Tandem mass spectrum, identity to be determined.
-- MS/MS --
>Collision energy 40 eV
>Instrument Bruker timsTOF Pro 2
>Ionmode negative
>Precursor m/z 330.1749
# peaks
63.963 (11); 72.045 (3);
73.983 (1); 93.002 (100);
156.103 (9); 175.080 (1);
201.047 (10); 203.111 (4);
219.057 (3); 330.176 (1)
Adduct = [M-H]-
Neutral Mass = 331.1817
Formula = C16H29NO4S
Rdbe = 3
Smiles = O=C(NCC1CCCO1)C(C)S(=O)(=O)C1CCC(C)(C)CC1
